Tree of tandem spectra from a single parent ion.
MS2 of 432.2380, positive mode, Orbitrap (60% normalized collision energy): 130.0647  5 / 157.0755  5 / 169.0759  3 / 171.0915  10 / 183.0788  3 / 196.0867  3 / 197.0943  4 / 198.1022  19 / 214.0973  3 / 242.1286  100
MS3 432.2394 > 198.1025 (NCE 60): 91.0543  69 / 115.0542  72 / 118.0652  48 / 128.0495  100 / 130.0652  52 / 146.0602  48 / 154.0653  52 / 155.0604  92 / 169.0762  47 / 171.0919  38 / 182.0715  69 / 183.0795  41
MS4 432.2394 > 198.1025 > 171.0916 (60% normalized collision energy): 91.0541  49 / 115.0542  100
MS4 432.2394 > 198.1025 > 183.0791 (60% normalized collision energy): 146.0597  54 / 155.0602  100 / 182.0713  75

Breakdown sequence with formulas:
C25H30N5O2+ -(C13H18N2O2)-> C12H12N3+ -(CHN)-> C11H11N2+
C25H30N5O2+ -(C13H18N2O2)-> C12H12N3+ -(CH3)-> C11H9N3+
Q: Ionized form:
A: [M+H]+
Q: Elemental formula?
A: C25H29N5O2
Q: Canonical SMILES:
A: O=C(Cn1cc(-c2ccccc2)c(N2CCOCC2)n1)N1CCN(c2ccccc2)CC1
